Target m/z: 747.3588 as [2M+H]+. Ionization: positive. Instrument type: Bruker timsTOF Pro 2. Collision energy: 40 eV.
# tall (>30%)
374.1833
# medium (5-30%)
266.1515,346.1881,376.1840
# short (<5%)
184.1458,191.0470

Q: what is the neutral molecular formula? C18H23N5O4. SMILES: O=C(CCc1nc(-c2ccco2)no1)N1CCCC(N2CCNCC2=O)C1.
